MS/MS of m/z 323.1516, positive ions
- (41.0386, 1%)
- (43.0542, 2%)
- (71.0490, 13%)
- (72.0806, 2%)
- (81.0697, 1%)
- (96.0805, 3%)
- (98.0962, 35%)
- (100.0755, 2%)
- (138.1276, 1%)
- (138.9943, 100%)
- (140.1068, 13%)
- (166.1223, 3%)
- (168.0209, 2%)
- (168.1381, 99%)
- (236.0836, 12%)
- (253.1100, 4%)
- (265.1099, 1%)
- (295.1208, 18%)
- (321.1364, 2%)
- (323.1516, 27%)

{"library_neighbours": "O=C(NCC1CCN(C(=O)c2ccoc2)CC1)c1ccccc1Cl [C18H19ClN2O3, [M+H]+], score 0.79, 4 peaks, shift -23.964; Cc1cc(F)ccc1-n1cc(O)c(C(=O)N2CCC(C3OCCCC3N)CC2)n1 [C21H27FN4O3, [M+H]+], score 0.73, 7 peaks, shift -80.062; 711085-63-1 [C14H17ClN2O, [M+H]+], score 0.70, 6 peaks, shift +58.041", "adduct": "[M+H]+", "neutral_mass": "322.1448", "formula": "C17H23ClN2O2", "fragments": "168.1381 C10H18NO+, 138.9943 C7H4ClO+, 98.0962 C6H12N+", "rdbe": "7", "smiles": "O=C(NCC1CCN(C2CCOC2)CC1)c1ccccc1Cl", "instrument": "Orbitrap ID-X", "collision_energy": "NCE 45"}
